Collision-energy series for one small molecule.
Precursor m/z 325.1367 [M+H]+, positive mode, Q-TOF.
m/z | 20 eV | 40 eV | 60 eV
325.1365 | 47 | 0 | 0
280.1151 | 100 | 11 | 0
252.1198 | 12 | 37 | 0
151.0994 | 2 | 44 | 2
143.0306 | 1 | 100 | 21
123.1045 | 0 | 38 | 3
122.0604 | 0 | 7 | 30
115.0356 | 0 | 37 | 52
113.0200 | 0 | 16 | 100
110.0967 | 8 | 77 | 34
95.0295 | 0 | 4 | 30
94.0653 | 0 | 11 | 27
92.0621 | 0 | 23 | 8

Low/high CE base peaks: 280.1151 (C15H16F2NO2+) / 113.0200 (C6H3F2+).
Assigned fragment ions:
280.1151 C15H16F2NO2+, 252.1198 C14H16F2NO+, 151.0994 C9H13NO+, 143.0306 C7H5F2O+, 123.1045 C8H13N+, 122.0604 C7H8NO+, 115.0356 C6H5F2+, 113.0200 C6H3F2+
Molecular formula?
C16H18F2N2O3
Resolved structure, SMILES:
c1(F)cc(F)cc(OCC(=O)N2CC3CCCC3(C(N)=O)C2)c1
